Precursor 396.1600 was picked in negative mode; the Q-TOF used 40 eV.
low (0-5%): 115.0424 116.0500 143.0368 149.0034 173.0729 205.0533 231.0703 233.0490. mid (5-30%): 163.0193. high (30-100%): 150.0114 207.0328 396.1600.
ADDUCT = [M-H]-
FORMULA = C21H24ClN5O
SMILES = Cc1cc(CN2CCC(N(C)C(=O)c3[nH]c4ccccc4c3Cl)CC2)ncn1
